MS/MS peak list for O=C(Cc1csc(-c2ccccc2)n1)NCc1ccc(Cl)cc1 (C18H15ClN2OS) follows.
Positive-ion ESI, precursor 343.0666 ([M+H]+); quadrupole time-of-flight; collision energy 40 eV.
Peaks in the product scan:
W, ≤ 5 %: 89.0383, 162.0240
M, 5–30 %: 70.9950, 104.0494, 202.0321
S, > 30 %: 125.0156, 174.0377
Collision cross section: 185.1
